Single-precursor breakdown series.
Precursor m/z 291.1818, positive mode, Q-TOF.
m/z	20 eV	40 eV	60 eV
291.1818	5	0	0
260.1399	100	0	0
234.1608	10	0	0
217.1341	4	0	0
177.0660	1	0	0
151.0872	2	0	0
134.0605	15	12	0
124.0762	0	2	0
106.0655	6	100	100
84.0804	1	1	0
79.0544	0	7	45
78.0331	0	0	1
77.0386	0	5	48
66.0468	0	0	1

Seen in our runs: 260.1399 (C14H18N3O2+) tops the low-energy scan, 106.0655 (C7H8N+) tops the high-energy scan.
Q: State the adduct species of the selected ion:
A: [M+H]+
Q: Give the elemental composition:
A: C15H22N4O2
Q: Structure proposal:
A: CNC(=O)NC1CCN(C(=O)c2ncc(C)cc2C)CC1
